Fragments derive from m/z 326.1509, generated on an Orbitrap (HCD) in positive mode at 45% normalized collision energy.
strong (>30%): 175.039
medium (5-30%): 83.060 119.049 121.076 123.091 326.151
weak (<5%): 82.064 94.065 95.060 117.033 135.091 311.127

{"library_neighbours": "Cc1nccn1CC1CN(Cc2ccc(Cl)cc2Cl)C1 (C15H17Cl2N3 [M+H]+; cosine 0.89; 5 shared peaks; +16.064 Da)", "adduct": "[M+H]+", "neutral_mass": "325.1426", "formula": "C18H19N3O3", "smiles": "COc1cccc2cc(C(=O)N3CC(Cn4ccnc4C)C3)oc12"}
